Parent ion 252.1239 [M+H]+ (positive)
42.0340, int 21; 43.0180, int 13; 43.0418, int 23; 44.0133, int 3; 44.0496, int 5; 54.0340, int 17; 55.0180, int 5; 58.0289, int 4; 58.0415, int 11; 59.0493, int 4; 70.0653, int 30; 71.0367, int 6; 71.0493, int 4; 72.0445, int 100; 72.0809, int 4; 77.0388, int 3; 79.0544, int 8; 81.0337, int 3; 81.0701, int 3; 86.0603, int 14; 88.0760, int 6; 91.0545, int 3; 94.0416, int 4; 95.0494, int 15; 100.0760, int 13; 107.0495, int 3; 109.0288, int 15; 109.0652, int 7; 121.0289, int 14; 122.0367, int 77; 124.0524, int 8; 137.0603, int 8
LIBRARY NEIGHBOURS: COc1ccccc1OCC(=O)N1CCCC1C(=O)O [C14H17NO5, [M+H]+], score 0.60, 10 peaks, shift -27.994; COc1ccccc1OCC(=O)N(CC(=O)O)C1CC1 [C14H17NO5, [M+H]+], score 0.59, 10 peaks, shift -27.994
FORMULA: C13H17NO4
FRAGMENTS: 122.0367 C7H6O2+; 72.0445 C3H6NO+; 70.0653 C4H8N+
GROUPS: amide, alcohol, methoxy, benzene ring
SMILES: C1N(C(=O)COc2ccccc2OC)CC1(C)O
INSTRUMENT: Orbitrap ID-X
COLLISION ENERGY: NCE 60
